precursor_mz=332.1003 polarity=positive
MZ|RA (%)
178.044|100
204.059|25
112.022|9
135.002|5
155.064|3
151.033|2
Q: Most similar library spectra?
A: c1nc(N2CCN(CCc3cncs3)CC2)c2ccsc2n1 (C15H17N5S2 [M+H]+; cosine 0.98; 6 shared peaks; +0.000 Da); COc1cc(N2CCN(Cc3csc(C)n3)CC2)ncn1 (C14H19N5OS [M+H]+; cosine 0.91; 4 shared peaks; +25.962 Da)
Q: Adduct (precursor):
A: [M+H]+
Q: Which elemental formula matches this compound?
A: C15H17N5S2
Q: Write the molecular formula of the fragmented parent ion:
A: C15H18N5S2+
Q: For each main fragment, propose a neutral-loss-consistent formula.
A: 204.059 C10H10N3S+, 178.044 C8H8N3S+, 155.064 C7H11N2S+, 135.002 C6H3N2S+, 112.022 C5H6NS+
Q: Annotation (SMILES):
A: c1nc(N2CCN(CCc3cscn3)CC2)c2ccsc2n1
Q: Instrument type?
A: Bruker timsTOF Pro 2
Q: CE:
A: 40 eV
Q: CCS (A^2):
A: 177.6
